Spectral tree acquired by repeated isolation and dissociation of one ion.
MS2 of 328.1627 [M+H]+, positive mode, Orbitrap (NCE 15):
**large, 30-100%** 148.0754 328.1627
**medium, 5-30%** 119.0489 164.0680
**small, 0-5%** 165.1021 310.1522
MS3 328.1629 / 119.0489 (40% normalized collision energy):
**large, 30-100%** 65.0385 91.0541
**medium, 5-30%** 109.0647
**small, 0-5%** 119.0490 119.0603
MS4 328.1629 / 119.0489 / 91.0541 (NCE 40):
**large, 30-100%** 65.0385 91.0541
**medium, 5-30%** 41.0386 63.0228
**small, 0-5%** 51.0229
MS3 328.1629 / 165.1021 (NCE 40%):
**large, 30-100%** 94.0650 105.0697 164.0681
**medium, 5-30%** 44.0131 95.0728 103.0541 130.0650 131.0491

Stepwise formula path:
C16H21F3N3O+, minus C8H14F3N3 gives C8H7O+, minus CO gives C7H7+
C16H21F3N3O+, minus C7H8F3N gives C9H13N2O+
Question: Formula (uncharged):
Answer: C16H20F3N3O
Question: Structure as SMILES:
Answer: NCCc1ccc(C(=O)NCC23CNCC2(C(F)(F)F)C3)cc1
